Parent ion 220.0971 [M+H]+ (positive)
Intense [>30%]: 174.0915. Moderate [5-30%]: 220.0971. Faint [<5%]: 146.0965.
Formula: C12H13NO3
Fragments: 174.0915 C11H12NO+
Neutral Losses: CH2O2 (formic acid (or H2O + CO)) to 174.0915
Rdbe: 7
Name: 1,4-dimethyl-2-oxo-1,2,3,4-tetrahydroquinoline-4-carboxylic acid
Smiles: c12ccccc1N(C)C(=O)CC2(C)C(=O)O
Instrument: Orbitrap ID-X
Collision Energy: NCE 20%
